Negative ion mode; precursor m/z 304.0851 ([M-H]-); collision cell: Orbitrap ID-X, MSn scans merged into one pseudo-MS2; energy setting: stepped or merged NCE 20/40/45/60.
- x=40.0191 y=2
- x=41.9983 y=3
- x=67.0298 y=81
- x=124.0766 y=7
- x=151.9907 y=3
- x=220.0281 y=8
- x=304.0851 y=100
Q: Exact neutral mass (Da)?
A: 305.0931
Q: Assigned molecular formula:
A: C15H16ClN3O2
Q: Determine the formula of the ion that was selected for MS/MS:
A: C15H15ClN3O2-
Q: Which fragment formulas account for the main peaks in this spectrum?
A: 220.0281 C10H7ClN3O-; 67.0298 C3H3N2-; 41.9983 CNO-
Q: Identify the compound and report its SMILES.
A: O=C(Nc1cccc(Cl)c1)c1ccnn1C1CCOCC1
